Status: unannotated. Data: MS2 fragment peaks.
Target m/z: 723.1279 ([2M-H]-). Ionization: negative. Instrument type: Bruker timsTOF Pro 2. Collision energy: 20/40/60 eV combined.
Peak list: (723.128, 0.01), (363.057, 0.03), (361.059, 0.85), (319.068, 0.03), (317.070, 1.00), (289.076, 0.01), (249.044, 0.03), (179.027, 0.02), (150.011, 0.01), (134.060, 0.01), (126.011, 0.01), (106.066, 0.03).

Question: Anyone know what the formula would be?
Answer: C17H15ClN2O5
Question: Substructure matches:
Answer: carboxylic acid, amide, lactam, benzene ring, furan, aryl chloride
Question: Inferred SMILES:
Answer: Clc1ccccc1N1CCCC(NC(=O)c2ccc(C(=O)O)o2)C1=O
Question: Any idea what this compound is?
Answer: 5-{[1-(2-chlorophenyl)-2-oxopiperidin-3-yl]carbamoyl}furan-2-carboxylic acid
